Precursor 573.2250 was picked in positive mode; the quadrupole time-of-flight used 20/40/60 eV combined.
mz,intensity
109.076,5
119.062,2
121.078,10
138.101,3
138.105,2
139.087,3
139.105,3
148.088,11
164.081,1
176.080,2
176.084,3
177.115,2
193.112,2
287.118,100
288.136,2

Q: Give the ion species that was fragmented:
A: [2M+H]+
Q: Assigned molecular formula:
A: C11H18N4O3S
Q: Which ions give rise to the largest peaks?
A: 287.118 C11H19N4O3S+, 148.088 C8H10N3+, 121.078 C7H9N2+, 109.076 C6H9N2+
Q: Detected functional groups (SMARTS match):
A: amide, sulfonamide, pyrrolidine, pyrazole
Q: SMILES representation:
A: C1CCC(c2ccn[nH]2)N1C(=O)CNS(=O)(=O)CC
Q: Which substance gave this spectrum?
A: N-{2-oxo-2-[2-(1H-pyrazol-5-yl)pyrrolidin-1-yl]ethyl}ethane-1-sulfonamide
